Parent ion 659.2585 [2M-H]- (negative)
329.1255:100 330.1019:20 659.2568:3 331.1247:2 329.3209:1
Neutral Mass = 330.1326
Formula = C14H20F2N4OS
Fragments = 329.1255 C14H19F2N4OS-
Instrument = Bruker timsTOF Pro 2
Collision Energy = 20 eV
Ccs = 252.7
